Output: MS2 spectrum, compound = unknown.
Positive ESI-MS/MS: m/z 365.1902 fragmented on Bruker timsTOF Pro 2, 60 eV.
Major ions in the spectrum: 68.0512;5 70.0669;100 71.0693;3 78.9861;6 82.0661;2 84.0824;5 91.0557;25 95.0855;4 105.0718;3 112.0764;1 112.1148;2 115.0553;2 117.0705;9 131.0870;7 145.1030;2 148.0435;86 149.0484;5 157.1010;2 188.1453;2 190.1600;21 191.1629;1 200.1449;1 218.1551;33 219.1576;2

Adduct [M+H]+ -> M = 365.1902 - 1.0073 = 364.1829 Da
Formula: C19H28N2O3S, +2.4 ppm, RDBE 7 (one of 57 candidates at 10 ppm).
Fragment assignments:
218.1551 C14H20NO+, loss of C5H9NO2S
190.1600 C13H20N+, loss of C6H9NO3S
148.0435 C5H10NO2S+, loss of C14H19NO
131.0870 C10H11+, loss of C9H18N2O3S
117.0705 C9H9+, loss of C10H20N2O3S
91.0557 C7H7+, loss of C12H22N2O3S; benzyl/tropylium
70.0669 C4H8N+, loss of C15H21NO3S; pyrrolinium (proline/pyrrolidine immonium)
The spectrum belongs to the C19H28N2O3S compound CS(=O)(=O)N1CCCC1C(=O)N1CCC(CCc2ccccc2)CC1.
